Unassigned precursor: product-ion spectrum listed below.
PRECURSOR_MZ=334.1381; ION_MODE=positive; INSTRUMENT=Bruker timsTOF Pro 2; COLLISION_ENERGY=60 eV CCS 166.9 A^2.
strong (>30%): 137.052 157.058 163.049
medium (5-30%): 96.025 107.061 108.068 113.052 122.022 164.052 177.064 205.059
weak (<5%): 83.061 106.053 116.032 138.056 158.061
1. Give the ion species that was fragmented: [M+H]+
2. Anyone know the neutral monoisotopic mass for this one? 333.1300
3. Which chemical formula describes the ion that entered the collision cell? C14H19F3N3O3+
4. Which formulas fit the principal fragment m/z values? 205.059 C8H8F3N2O+, 177.064 C7H8F3N2+, 163.049 C6H6F3N2+
5. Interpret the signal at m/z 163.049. C6H6F3N2+
6. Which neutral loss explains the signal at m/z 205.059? C6H11NO2
7. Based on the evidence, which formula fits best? C14H18F3N3O3
8. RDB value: 6
9. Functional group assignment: carboxylic acid; amide; imidazole; trifluoromethyl
10. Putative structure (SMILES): FC(F)(F)C(CC(=O)N(C1CC1)C(C)C(=O)O)c1nccn1C
11. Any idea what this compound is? 2-[N-cyclopropyl-4,4,4-trifluoro-3-(1-methyl-1H-imidazol-2-yl)butanamido]propanoic acid
